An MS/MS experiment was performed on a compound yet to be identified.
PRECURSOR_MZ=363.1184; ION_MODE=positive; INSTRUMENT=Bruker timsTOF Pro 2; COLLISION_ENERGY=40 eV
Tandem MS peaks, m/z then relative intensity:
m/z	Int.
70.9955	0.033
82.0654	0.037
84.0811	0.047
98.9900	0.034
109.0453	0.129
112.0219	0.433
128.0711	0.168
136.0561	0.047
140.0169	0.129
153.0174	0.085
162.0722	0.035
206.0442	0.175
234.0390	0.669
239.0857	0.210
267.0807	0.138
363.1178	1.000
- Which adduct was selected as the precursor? [M+H]+
- Best-fit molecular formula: C18H19FN2O3S
- Top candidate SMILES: Cc1nc(Cc2ccc(F)cc2)sc1C(=O)N1CCC(C)(C(=O)O)C1
